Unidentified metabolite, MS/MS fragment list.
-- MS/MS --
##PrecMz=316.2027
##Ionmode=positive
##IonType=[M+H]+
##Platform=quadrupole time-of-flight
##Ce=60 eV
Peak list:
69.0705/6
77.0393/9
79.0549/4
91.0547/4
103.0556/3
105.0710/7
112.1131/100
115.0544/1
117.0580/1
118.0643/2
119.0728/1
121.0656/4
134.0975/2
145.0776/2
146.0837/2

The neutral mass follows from [M+H]+ as 316.2027 - 1.0073 = 315.1954 Da.
Taking C18H25N3O2 from the 18 candidates at 10 ppm (+2.4 ppm error, RDBE 8).
Fragment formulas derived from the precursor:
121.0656 C8H9O+, loss of C10H17N3O
112.1131 C7H14N+, loss of C11H12N2O2
105.0710 C8H9+, loss of C10H17N3O2
103.0556 C8H7+, loss of C10H19N3O2
91.0547 C7H7+, loss of C11H19N3O2
79.0549 C6H7+, loss of C12H19N3O2
77.0393 C6H5+, loss of C12H21N3O2; phenyl
69.0705 C5H9+, loss of C13H17N3O2
Substructures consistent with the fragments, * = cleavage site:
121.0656 *Oc1cc(C)cc(C)c1
112.1131 *CN(C)C1CCCC1
105.0710 *c1cc(C)cc(C)c1
103.0556 *c1cc(C)cc(C)c1
Match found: C18H25N3O2 / Cc1cc(C)cc(OCc2noc(CN(C)C3CCCC3)n2)c1
